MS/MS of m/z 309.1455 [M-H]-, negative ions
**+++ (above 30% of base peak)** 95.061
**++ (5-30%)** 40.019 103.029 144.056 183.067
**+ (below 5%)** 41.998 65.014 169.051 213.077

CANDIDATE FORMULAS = C14H28FO2PS (-1.3 ppm), C18H27ClS (+1.9 ppm), C16H26N2S2 (-3.1 ppm), C16H18N6O (-4.6 ppm); 14 CHNOPSFCl formulas within 5 ppm
FORMULA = C16H18N6O
FRAGMENTS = 183.067 C10H7N4-; 144.056 C8H6N3-; 103.029 C6H3N2-; 95.061 C5H7N2-; 40.019 C2H2N-
SMILES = Cc1cc(C)n(CCNC(=O)c2cc(-c3ccccn3)n[nH]2)n1
INSTRUMENT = Orbitrap ID-X
COLLISION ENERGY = 60% (normalized)
